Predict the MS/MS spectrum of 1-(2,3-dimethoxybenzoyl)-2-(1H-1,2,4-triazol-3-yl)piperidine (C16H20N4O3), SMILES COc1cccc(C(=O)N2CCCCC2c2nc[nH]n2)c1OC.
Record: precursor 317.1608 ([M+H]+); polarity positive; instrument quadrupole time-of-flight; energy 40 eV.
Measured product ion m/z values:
77.0387	3	C6H5+
121.0292	6	C7H5O2+
122.0366	27	C5H4N3O+
150.0313	15
165.0553	100	C9H9O3+
